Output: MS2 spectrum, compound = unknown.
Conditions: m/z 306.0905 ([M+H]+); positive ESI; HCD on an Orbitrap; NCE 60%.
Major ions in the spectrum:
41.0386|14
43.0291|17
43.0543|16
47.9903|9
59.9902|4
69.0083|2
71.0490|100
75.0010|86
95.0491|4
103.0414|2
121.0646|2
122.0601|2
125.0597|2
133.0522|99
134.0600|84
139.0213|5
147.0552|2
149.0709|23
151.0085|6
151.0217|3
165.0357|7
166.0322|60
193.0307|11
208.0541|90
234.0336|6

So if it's [M+H]+, the molecule itself is 306.0905 - 1.0073 = 305.0832 Da.
With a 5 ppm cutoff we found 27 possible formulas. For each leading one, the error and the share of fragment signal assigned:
C14H15N3O3S -0.6 ppm, 100%
C9H16ClN7OS +2.2 ppm, 100%
C8H16N7O2PS +2.8 ppm, 100%
Candidate C14H15N3O3S preferred (-0.6 ppm, RDBE 9); candidates such as C9H16ClN7OS achieve the same coverage only with more heteroatom kinds.
Which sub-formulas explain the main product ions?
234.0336 C10H8N3O2S+, loss of C4H8O
208.0541 C9H10N3OS+, loss of C5H6O2
71.0490 C4H7O+, loss of C10H9N3O2S
43.0543 C3H7+, loss of C11H9N3O3S
41.0386 C3H5+, loss of C11H11N3O3S
Proposed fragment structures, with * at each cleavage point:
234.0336 *C(=O)Nc1nnc(-c2ccc(OC)cc2)s1
208.0541 *Nc1nnc(-c2ccc(OC)cc2)s1
71.0490 *C1CCCO1
These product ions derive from COc1ccc(-c2nnc(NC(=O)C3CCCO3)s2)cc1, molecular formula C14H15N3O3S.
